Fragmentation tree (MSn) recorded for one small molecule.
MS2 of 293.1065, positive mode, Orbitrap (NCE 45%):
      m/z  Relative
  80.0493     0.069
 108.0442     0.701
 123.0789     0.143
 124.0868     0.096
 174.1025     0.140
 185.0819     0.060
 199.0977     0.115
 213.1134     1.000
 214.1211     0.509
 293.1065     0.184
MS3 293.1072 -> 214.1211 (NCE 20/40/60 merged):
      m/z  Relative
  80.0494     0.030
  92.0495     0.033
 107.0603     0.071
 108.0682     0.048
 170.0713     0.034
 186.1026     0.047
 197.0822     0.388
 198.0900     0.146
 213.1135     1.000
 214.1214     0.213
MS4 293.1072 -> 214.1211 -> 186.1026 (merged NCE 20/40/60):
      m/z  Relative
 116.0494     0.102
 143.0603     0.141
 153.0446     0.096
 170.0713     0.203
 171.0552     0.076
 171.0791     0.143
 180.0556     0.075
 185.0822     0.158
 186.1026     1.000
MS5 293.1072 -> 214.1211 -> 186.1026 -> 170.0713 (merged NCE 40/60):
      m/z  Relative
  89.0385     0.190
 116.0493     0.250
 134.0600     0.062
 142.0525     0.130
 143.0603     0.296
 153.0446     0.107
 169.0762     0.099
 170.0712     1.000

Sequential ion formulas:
C13H17N4O2S+ -(CH3O2S)-> C12H14N4+ -(CH2N)-> C11H12N3+ -(CH4)-> C10H8N3+
{"adduct": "[M+H]+", "formula": "C13H16N4O2S", "smiles": "CCc1cc(NCc2ccc(S(C)(=O)=O)nc2)ncn1"}
